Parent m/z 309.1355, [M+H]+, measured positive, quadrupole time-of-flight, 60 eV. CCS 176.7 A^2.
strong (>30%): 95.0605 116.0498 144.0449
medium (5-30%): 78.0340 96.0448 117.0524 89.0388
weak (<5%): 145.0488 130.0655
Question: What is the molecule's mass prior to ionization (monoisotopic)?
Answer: 308.1273
Question: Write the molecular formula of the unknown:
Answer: C17H16N4O2
Question: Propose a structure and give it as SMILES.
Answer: O=C(CCNC(=O)c1cccc2cc[nH]c12)Nc1ccncc1
